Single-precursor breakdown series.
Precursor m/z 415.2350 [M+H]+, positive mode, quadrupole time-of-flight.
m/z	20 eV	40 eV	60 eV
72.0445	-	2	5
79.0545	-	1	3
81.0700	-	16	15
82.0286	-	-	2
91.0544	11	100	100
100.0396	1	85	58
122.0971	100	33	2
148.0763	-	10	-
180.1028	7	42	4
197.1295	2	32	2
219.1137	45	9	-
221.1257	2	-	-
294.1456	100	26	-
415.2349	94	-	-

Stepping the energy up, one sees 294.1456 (C14H20N3O4+) lose its lead to 91.0544 (C7H7+).
Best-fit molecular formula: C22H30N4O4. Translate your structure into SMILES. CN(Cc1ccccc1)C(=O)NCCC(=O)NC1CCC(N2C(=O)CCC2=O)CC1.
